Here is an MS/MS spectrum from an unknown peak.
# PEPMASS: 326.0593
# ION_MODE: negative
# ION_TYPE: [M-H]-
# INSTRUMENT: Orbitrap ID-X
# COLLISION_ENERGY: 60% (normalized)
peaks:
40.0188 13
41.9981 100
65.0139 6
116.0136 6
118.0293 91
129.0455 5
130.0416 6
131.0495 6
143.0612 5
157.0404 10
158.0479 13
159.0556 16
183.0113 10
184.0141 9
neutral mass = 327.0678
precursor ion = C16H12N3O3S-
fragments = 159.0556 C9H7N2O-; 158.0479 C9H6N2O-; 157.0404 C9H5N2O-; 41.9981 CNO-; 40.0188 C2H2N-
diagnostic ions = 41.9981 = cyanate
formula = C16H13N3O3S
rdbe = 12
groups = amide, benzene ring, thiophene, pyrazole
smiles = O=C(NCc1ccsc1)c1cc(-c2ccc3c(c2)OCO3)n[nH]1
